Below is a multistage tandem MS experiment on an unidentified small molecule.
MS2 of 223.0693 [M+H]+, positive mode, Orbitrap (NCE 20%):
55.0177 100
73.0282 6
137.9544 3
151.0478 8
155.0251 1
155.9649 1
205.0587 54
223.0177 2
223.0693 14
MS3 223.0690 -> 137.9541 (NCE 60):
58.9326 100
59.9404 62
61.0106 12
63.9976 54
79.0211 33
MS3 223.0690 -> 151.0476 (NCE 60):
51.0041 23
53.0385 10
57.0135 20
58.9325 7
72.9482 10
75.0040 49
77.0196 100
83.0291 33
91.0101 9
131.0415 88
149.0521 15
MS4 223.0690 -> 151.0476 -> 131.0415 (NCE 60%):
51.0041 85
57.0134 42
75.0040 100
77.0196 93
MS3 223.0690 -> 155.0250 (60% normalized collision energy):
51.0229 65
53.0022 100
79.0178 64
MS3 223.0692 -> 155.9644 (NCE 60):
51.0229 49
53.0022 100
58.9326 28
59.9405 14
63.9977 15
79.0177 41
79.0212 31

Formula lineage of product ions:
C8H10F3N2O2+ -(C3H4O2)-> C5H6F3N2+ -(FH)-> C5H5F2N2+
{"formula": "C8H9F3N2O2", "smiles": "Cc1cc(C(F)(F)F)nn1CCC(=O)O"}
